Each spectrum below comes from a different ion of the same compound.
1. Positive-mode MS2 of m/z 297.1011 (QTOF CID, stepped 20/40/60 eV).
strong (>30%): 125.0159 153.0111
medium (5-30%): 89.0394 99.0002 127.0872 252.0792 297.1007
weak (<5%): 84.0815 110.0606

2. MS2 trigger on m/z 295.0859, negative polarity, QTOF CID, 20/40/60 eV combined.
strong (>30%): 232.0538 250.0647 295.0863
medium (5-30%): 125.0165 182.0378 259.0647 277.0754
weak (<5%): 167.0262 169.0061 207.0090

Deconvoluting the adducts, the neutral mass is 296.0938 from 297.1011 as [M+H]+; 296.0932 from 295.0859 as [M-H]-.
Based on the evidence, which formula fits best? C14H17ClN2O3
What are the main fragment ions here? from the [M-H]- precursor, 277.0754 C14H14ClN2O2-; 259.0647 C14H12ClN2O-; 250.0647 C13H13ClNO2-; 232.0538 C13H11ClNO-; 182.0378 C9H9ClNO-
SMILES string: Cc1cc(C(=O)N2CCCC(O)(C(N)=O)C2)ccc1Cl
